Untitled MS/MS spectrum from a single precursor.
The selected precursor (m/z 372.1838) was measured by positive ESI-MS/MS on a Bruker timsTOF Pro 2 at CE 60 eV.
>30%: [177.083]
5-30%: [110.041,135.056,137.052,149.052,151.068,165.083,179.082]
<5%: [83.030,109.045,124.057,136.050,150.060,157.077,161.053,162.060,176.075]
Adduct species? [M+H]+
neutral_monoisotopic_mass: 371.1758
Precursor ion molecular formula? C19H23FN5O2+
Which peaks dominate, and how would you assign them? 179.082 C9H11N2O2+, 177.083 C10H10FN2+, 165.083 C9H10FN2+, 162.060 C9H7FN2+, 151.068 C8H8FN2+, 150.060 C8H7FN2+, 149.052 C8H6FN2+, 137.052 C7H6FN2+
Write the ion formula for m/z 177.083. C10H10FN2+
If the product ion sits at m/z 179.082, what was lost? C10H12FN3
So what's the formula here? C19H22FN5O2
Sum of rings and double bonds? 11
Functional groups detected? amide; benzene ring; imidazole; pyrazole; aryl fluoride
Annotated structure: CC1Cc2c(C(=O)NCCc3nc4c(F)cccc4n3C)n[nH]c2C(C)O1
